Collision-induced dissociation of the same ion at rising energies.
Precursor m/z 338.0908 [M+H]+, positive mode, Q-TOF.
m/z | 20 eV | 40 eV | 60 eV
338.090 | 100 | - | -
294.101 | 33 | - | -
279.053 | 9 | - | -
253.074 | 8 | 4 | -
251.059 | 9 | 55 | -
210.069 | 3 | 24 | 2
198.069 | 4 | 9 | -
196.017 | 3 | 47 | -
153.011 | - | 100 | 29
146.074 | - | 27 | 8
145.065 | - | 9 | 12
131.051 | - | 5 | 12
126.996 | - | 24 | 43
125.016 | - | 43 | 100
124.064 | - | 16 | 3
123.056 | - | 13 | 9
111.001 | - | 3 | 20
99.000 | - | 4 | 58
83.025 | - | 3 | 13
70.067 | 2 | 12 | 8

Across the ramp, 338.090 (C15H17ClN3O4+) is the base peak at the low end and 125.016 (C7H6Cl+) at the high end.
Which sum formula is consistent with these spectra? C15H16ClN3O4. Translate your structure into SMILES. Cc1nn(CC(=O)N2CCC(Oc3ccc(Cl)cc3)C2)c(=O)o1.
